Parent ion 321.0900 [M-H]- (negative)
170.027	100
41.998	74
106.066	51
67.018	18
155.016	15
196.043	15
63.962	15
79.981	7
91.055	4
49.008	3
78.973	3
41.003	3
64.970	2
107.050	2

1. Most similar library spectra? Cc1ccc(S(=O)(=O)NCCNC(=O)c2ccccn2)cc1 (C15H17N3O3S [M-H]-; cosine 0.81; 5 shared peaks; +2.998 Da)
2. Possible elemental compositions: C16H19O5P (+0.8 ppm), C14H20ClFO5 (-3.3 ppm), C15H18N2O4S (-4.5 ppm); 35 CHNOPSFCl formulas within 5 ppm
3. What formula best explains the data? C15H18N2O4S
4. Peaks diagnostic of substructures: 41.998 = cyanate
5. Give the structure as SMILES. Cc1ccc(S(=O)(=O)NCCCNC(=O)c2ccco2)cc1
6. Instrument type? Orbitrap ID-X
7. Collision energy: NCE 60
